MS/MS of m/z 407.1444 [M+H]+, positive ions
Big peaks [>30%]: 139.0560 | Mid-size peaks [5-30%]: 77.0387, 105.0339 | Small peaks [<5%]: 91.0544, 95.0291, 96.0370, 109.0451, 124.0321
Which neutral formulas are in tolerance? C15H18F4N6O3 (-1.3 ppm), C20H23FN2O4S (+2.1 ppm), C22H24ClFO4 (+5.9 ppm), C12H22ClF3N6O4 (+6.9 ppm); 173 CHNOPSFCl formulas within 10 ppm. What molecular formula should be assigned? C20H23FN2O4S. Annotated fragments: 139.0560 C8H8FO+; 105.0339 C7H5O+; 77.0387 C6H5+. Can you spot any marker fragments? 109.0451 = fluorobenzyl; 105.0339 = benzoyl; 91.0544 = benzyl/tropylium; 77.0387 = phenyl. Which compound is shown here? N-[(3-fluoro-4-methoxyphenyl)methyl]-N-methyl-3-(pyrrolidine-1-sulfonyl)benzamide. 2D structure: COc1ccc(CN(C)C(=O)c2cccc(S(=O)(=O)N3CCCC3)c2)cc1F. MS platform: Bruker timsTOF Pro 2. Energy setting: 60 eV. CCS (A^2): 197.2.
